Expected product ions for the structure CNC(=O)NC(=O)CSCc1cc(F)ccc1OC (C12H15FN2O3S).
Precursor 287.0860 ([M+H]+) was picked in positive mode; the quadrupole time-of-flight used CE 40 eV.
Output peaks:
Big peaks, 30-100%: 109.046 [C7H6F+] / 139.056 [C8H8FO+]. Mid-size peaks, 5-30%: 83.030 [C5H4F+] / 111.062 [C7H8F+]. Small peaks, 0-5%: 137.052.
